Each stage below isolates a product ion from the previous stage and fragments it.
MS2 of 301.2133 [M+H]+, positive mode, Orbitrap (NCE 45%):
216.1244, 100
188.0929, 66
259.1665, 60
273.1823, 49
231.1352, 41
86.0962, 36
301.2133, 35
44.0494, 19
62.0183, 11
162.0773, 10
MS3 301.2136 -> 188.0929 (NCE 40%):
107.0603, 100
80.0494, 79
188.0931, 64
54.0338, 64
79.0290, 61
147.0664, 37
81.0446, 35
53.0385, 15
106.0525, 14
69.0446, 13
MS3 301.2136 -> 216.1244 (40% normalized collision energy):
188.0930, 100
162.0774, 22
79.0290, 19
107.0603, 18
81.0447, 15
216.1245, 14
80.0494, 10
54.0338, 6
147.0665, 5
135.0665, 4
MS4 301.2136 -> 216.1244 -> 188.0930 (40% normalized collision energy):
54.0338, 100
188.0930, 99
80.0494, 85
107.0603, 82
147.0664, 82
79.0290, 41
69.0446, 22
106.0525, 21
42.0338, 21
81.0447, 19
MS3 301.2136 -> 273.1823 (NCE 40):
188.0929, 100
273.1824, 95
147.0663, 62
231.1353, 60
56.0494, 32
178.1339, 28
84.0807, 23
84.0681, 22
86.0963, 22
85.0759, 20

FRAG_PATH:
C16H25N6+ -(C7H15N)-> C9H10N5+
C16H25N6+ -(C5H11N)-> C11H14N5+ -(C2H4)-> C9H10N5+
C16H25N6+ -(C2H4)-> C14H21N6+
Formula: C16H24N6
Smiles: CC(C)N1CCN(c2ccc3nnc(C4CCC4)n3n2)CC1
Name: 1-{3-CYCLOBUTYL-[1,2,4]TRIAZOLO[4,3-B]PYRIDAZIN-6-YL}-4-(PROPAN-2-YL)PIPERAZINE
